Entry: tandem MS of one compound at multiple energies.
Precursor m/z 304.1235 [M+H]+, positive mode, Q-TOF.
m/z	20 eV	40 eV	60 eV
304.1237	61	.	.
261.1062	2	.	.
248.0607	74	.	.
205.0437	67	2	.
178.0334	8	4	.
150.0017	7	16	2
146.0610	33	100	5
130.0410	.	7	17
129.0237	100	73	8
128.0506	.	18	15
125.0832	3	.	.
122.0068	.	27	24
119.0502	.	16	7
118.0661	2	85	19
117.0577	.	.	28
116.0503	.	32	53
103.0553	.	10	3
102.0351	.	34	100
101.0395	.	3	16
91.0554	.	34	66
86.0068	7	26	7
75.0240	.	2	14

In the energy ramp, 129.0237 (C3H5N4S+) starts as the base peak and 102.0351 (C7H4N+) ends as it.
Formula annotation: C14H17N5OS. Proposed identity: 3-(2-{[1-(2-methylpropyl)-1H-1,2,3,4-tetrazol-5-yl]sulfanyl}ethoxy)benzonitrile. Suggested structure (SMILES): CC(C)Cn1nnnc1SCCOc1cccc(C#N)c1.
